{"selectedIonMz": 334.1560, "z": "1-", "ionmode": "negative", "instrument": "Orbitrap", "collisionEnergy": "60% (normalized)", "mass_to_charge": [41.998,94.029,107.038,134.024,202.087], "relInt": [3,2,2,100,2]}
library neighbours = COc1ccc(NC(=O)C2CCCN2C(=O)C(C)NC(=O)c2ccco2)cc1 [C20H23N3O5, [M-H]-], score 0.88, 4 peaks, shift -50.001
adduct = [M-H]-
formula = C20H21N3O2
diagnostic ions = 41.998 = cyanate
smiles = O=C(Nc1cccc(OCc2cn3ccccc3n2)c1)C1CCCC1
